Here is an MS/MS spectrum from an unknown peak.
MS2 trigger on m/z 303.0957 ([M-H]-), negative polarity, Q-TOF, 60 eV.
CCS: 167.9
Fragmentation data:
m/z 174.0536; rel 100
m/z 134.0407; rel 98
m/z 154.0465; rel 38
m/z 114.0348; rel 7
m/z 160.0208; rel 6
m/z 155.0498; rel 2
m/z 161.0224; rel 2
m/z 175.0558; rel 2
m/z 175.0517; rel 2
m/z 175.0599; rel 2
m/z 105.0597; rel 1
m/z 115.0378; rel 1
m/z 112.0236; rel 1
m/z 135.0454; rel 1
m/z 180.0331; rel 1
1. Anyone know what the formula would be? C13H15F3N2O3
2. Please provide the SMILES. CN(CCO)C(=O)C(=O)Nc1cccc(CC(F)(F)F)c1
